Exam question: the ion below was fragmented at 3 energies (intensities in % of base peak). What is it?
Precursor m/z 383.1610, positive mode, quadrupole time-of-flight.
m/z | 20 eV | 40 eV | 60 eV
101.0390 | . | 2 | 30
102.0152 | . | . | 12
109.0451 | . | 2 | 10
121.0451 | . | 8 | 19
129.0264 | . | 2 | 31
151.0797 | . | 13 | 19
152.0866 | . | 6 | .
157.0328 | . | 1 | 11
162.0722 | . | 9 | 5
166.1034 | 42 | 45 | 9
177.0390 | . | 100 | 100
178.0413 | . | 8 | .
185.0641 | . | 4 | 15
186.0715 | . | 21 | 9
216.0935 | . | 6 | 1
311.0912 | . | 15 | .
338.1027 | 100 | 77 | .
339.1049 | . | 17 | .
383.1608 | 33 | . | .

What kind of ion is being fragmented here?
[M+H]+
Annotate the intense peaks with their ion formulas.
338.1027 C15H12F4N5+; 185.0641 C7H7F2N4+; 166.1034 C10H13FN+; 121.0451 C8H6F+; 101.0390 C8H5+
What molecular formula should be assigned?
C17H18F4N6
Structure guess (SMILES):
Cc1cc(NCC(c2ccc(F)cc2)N(C)C)n2nc(C(F)(F)F)nc2n1
